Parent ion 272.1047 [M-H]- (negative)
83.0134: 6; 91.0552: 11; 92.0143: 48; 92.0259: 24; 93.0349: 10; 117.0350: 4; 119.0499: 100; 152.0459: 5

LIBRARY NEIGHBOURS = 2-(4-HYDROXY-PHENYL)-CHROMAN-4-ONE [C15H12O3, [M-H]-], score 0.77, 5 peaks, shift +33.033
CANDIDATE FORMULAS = C7H21ClN5O2P (-0.6 ppm), C14H15N3O3 (+2.3 ppm), C11H22ClF2NS (-3.6 ppm), C12H12FN7 (-6.8 ppm); 24 CHNOPSFCl formulas within 10 ppm
FORMULA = C14H15N3O3
SMILES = COC(=O)c1ccc(NC(C)c2cccc(O)c2)nn1
INSTRUMENT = Bruker timsTOF Pro 2
COLLISION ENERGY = 60 eV
CCS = 173.3
